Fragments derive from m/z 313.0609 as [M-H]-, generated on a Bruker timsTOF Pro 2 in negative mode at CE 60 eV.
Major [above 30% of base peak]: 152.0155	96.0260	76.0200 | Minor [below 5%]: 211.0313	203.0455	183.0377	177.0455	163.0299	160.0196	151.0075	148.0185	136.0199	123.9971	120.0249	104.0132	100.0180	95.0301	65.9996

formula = C14H10F4N2O2
smiles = O=C(Nc1ccc(F)cc1OCC(F)F)c1ccncc1F
